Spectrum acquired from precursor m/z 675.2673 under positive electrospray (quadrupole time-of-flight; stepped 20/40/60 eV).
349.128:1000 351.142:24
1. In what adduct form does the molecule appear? [2M+Na]+
2. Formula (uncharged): C17H18N4O3
3. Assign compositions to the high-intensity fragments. 349.128 C17H18N4NaO3+
4. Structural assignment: O=C(O)Cc1ccccc1NC(=O)c1ccc(N2CCCC2)nn1
